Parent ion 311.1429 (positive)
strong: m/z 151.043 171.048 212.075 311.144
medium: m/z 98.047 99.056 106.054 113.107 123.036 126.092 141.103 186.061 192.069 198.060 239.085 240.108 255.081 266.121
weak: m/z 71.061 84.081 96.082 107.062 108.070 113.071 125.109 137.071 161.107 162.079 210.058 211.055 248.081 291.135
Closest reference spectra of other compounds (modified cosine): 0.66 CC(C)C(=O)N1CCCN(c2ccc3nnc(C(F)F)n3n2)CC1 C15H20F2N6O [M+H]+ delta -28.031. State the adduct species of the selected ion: [M+H]+. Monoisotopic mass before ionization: 310.1354. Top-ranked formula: C13H16F2N6O. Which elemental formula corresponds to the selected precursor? C13H17F2N6O+. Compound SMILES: CCCC1C(=O)NCCN1c1ccc2nnc(C(F)F)n2n1. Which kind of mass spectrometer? Bruker timsTOF Pro 2. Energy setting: 40 eV. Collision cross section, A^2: 172.2.
